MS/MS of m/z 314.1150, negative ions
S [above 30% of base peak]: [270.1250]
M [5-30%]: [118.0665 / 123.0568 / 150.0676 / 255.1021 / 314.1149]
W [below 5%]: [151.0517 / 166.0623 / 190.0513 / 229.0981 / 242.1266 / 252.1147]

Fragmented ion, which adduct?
[M-H]-
What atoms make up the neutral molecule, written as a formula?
C16H17N3O4
Main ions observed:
270.1250 C15H16N3O2-, 150.0676 C7H8N3O-, 123.0568 C6H7N2O-
Annotation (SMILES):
Cc1n[nH]c(=O)c(C(=O)NC(Cc2ccccc2)C(=O)O)c1C
Instrument:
Bruker timsTOF Pro 2
Energy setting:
20 eV
Collision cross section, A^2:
173.1
